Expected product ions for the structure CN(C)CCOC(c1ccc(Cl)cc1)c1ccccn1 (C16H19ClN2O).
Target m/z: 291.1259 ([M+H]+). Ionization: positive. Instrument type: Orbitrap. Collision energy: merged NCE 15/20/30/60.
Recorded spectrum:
• 291.126;17
• 202.042;74
• 167.073;100
• 72.081;4
